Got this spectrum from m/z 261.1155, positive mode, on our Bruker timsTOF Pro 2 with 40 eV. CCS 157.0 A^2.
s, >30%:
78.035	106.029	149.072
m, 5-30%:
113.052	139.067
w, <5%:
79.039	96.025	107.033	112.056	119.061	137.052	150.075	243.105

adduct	[M+H]+
neutral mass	260.1073
formula	C13H13FN4O
rdbe	9
groups	amide, aniline nitrogen, pyridine, aryl fluoride
smiles	c1ccc(F)c(NCCNC(=O)c2cccnc2)n1
